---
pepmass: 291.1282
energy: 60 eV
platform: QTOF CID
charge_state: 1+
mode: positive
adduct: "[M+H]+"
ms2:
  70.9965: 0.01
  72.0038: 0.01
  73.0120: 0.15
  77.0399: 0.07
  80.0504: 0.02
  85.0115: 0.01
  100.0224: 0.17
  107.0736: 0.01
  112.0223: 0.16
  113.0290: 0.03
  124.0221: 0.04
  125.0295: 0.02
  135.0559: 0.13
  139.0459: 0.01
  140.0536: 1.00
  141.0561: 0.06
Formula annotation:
C14H18N4OS
Any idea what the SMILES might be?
n1[nH]c(C2CC2)cc1C(=O)NC(C)(C)c1nc(C)cs1
